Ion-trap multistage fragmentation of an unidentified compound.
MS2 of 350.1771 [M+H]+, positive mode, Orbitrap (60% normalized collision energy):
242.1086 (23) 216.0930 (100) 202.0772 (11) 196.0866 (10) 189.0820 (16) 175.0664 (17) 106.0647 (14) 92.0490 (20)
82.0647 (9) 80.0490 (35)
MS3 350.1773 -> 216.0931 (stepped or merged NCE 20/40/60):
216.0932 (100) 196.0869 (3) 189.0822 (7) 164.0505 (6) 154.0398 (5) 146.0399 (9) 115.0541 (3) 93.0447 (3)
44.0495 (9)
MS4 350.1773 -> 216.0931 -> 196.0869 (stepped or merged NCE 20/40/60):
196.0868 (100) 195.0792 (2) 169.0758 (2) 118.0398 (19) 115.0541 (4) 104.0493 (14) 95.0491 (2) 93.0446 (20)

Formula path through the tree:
C20H21FN5+ -(C8H10N2)-> C12H11FN3+ -(FH)-> C12H10N3+
Formula: C20H20FN5
Smiles: Fc1c(-c2ccccc2)ncnc1N1CCN(Cc2ccncc2)CC1
